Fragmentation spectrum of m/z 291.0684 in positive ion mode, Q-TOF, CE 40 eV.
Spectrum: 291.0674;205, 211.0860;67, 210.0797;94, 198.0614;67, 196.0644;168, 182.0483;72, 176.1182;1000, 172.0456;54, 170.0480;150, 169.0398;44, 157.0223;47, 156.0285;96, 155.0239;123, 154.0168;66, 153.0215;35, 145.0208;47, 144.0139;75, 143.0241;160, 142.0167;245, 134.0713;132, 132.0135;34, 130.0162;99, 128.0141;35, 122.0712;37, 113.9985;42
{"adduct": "[M+H]+", "neutral_mass": "290.0604", "precursor_ion": "C10H16ClN4O2S+", "fragments": "210.0797 C10H13ClN3+; 196.0644 C9H11ClN3+; 182.0483 C8H9ClN3+; 176.1182 C10H14N3+; 170.0480 C7H9ClN3+; 142.0167 C5H5ClN3+; 134.0713 C7H8N3+; 130.0162 C4H5ClN3+", "formula": "C10H15ClN4O2S", "rdbe": "5", "groups": "sulfonamide; pyrrolidine; pyrimidine; aryl chloride", "smiles": "Clc1cncnc1N1CC(C)C(CS(N)(=O)=O)C1"}
